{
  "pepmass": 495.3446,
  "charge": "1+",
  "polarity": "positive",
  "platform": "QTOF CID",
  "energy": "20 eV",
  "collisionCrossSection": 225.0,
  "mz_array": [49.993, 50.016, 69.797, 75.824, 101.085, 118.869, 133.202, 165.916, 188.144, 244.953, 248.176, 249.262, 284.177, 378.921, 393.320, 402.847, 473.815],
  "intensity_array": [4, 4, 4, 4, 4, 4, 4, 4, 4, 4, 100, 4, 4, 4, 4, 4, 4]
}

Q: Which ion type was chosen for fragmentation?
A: [2M+H]+
Q: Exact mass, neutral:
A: 247.1685
Q: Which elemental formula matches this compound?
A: C14H21N3O
Q: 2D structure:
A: NC(=O)NCc1ccc(NC2CCCCC2)cc1
